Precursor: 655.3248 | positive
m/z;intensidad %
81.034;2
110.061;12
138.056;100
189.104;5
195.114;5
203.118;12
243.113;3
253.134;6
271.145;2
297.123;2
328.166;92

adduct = [2M+H]+
formula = C18H21N3O3
precursor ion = C36H43N6O6+
smiles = CNC(=O)c1ccc(CN(C)C2CCN(c3ccccc3)C2=O)o1
name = N-methyl-5-{[methyl(2-oxo-1-phenylpyrrolidin-3-yl)amino]methyl}furan-2-carboxamide
instrument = Bruker timsTOF Pro 2
collision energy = stepped 20/40/60 eV
ccs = 248.5
